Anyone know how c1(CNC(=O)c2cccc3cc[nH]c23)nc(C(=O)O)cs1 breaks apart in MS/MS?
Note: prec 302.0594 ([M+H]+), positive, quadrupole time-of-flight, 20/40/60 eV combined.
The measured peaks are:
89.0388	116
116.0501	649	C8H6N+
144.0448	999	C9H6NO+
CCS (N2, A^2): 167.5
